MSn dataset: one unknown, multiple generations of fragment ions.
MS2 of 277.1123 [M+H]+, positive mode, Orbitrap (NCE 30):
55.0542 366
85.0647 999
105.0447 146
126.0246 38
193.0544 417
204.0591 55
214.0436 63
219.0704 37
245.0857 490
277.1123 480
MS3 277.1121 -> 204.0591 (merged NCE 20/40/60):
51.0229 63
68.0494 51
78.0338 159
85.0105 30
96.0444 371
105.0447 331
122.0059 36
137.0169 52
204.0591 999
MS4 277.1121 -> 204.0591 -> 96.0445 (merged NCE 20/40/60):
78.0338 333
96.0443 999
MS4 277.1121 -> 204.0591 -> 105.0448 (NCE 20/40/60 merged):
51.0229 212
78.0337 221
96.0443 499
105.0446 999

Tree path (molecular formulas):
C13H17N4OS+ -(C3H7NO)-> C10H10N3S+
{"formula": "C13H16N4OS", "smiles": "COC1CC(N(C)c2nnc(-c3ccccn3)s2)C1"}
